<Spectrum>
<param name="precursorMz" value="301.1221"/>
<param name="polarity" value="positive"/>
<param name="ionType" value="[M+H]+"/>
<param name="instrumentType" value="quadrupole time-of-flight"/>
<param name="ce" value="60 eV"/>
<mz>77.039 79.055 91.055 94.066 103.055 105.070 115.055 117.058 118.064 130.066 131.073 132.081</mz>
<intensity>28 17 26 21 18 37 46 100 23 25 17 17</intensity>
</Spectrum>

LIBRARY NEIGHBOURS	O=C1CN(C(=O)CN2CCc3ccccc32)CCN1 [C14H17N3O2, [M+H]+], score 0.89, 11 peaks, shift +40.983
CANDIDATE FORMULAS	C13H20N2O4S (+1.5 ppm), C13H18ClFN4O (-1.6 ppm), C12H22ClFO5 (+2.8 ppm), C13H23ClF2OS (+7.3 ppm), C15H18F2O4 (-8.3 ppm); 44 CHNOPSFCl formulas within 10 ppm
FORMULA	C13H20N2O4S
SMILES	CCN(C)S(=O)(=O)Nc1ccc(C(C)CC(=O)O)cc1
